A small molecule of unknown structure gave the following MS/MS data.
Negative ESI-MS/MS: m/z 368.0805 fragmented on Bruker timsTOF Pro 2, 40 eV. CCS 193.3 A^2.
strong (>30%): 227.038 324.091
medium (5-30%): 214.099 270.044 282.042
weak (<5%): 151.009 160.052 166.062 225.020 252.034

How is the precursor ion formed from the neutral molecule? [M-H]-
Can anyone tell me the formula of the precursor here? C19H15ClN3O3-
Exercise: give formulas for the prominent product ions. 324.091 C18H15ClN3O-; 282.042 C15H9ClN3O-; 270.044 C14H9ClN3O-; 227.038 C13H8ClN2-; 214.099 C12H12N3O-
Annotated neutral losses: CO2 (carbon dioxide) to 324.091
Molecular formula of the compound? C19H16ClN3O3
Rings/DBs: 13
Present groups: carboxylic acid, amide, benzene ring, pyrrolidine, imidazole, aryl chloride
Annotated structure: O=C(O)C1CCN(C(=O)c2ccc3ncn(-c4ccc(Cl)cc4)c3c2)C1
